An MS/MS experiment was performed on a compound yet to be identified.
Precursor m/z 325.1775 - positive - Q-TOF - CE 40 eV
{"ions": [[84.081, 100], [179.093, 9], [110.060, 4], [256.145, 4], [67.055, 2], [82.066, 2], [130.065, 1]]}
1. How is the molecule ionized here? [M+H]+
2. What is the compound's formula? C17H20N6O
3. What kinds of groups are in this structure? nitrile; urea; benzene ring; piperidine
4. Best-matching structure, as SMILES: N#Cc1cccc(CCNC(=O)N2CCCC(n3cncn3)C2)c1
